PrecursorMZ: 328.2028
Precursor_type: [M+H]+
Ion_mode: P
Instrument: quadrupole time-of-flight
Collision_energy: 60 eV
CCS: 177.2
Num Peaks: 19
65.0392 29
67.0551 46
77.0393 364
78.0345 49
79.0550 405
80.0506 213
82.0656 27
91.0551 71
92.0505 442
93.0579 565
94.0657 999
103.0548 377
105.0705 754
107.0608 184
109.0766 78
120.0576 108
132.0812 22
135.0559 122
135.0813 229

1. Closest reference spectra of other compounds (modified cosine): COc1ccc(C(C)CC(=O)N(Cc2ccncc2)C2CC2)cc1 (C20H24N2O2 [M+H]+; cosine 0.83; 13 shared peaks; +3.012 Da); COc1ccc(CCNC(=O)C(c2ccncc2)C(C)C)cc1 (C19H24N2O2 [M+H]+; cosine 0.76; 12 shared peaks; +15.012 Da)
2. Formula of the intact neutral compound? C19H25N3O2
3. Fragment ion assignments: 105.0705 C8H9+; 94.0657 C6H8N+; 93.0579 C6H7N+; 92.0505 C6H6N+; 79.0550 C6H7+
4. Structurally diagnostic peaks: 77.0393 = phenyl
5. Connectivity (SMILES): COc1ccccc1C(C)NC(=O)N(Cc1cccnc1)C(C)C
